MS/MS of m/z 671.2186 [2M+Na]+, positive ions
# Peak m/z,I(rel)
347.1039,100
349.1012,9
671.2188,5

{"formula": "C15H20N2O4S", "fragments": "347.1039 C15H20N2NaO4S+", "instrument": "Bruker timsTOF Pro 2", "collision_energy": "20 eV", "ccs": "248.9"}
